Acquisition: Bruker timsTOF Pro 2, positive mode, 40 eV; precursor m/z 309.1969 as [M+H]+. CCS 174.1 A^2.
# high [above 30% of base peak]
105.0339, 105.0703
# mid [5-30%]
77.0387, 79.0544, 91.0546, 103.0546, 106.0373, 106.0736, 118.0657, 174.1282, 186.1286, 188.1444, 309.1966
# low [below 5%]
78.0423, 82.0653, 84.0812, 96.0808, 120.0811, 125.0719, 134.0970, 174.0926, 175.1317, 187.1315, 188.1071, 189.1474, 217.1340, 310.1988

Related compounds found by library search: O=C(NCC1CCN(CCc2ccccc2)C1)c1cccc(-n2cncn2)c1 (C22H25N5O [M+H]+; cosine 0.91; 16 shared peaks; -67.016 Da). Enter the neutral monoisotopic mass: 308.1889. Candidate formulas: C20H24N2O (+2.5 ppm), C10H22F2N8O (+3.8 ppm), C12H28N4O3S (+4.6 ppm), C14H26F2N2O3 (-5.0 ppm), C13H21FN8 (+7.5 ppm); 16 CHNOPSFCl formulas within 10 ppm. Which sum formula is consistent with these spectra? C20H24N2O. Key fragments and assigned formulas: 188.1444 C13H18N+; 186.1286 C13H16N+; 105.0703 C8H9+; 105.0339 C7H5O+; 77.0387 C6H5+. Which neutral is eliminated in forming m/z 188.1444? C7H7NO. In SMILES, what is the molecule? C1CN(CCc2ccccc2)CC1CNC(=O)c1ccccc1.
